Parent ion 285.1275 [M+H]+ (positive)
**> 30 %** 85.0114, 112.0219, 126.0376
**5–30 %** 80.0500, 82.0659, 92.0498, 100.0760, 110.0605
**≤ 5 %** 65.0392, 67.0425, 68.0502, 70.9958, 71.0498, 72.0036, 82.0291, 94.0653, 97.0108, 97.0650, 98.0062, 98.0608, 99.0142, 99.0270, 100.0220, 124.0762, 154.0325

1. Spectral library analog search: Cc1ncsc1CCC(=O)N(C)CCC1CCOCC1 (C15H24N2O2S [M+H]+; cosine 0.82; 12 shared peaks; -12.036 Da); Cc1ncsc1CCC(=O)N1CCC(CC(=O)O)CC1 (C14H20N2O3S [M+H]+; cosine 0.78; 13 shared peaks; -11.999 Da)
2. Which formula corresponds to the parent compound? C13H20N2O3S
3. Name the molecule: 1-[(2R,4R)-4-hydroxy-2-(methoxymethyl)pyrrolidin-1-yl]-3-(4-methyl-1,3-thiazol-5-yl)propan-1-one
4. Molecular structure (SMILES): COCC1CC(O)CN1C(=O)CCc1scnc1C
5. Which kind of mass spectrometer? Bruker timsTOF Pro 2
6. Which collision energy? 60 eV
7. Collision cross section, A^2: 167.6
